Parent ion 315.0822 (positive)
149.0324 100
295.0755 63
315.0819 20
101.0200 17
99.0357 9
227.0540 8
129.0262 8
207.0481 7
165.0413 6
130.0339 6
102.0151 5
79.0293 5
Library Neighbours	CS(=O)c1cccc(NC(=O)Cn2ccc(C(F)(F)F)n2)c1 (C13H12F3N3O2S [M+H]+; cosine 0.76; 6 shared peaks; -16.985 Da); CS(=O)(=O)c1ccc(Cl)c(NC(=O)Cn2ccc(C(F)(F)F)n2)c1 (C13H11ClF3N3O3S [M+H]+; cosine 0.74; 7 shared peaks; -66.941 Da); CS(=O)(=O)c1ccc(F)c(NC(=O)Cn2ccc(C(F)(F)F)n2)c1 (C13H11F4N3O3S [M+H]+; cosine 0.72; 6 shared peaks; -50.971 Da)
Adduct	[M+H]+
Candidate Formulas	C11H9F3N6O2 (+3.2 ppm), C12H17ClF2O5 (+5.3 ppm), C15H13F3O4 (-5.3 ppm), C16H14N2O3S (+7.7 ppm); 70 CHNOPSFCl formulas within 10 ppm
Formula	C11H9F3N6O2
Precursor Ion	C11H10F3N6O2+
Fragments	295.0755 C11H9F2N6O2+, 165.0413 C6H5N4O2+, 149.0324 C5H4F3N2+, 129.0262 C5H3F2N2+, 99.0357 C4H4FN2+
Groups	pyrazole, trifluoromethyl
Smiles	Cc1nc(Cc2noc(Cn3ccc(C(F)(F)F)n3)n2)no1
Name	5-methyl-3-[(5-{[3-(trifluoromethyl)-1H-pyrazol-1-yl]methyl}-1,2,4-oxadiazol-3-yl)methyl]-1,2,4-oxadiazole
Instrument	Bruker timsTOF Pro 2
Collision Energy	stepped 20/40/60 eV
Ccs	158.2
